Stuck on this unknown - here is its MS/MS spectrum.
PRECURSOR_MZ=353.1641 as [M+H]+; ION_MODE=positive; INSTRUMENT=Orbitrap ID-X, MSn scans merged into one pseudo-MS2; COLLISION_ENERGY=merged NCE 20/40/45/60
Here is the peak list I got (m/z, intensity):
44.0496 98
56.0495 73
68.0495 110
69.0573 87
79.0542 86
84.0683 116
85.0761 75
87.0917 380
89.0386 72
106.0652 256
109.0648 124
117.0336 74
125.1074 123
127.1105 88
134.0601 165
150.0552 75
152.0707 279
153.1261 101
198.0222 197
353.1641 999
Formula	C16H24N4O3S
Smiles	c1c(S(=O)(=O)N2CCC(N3CCNCC3)C2)ccc(C)c1C(N)=O
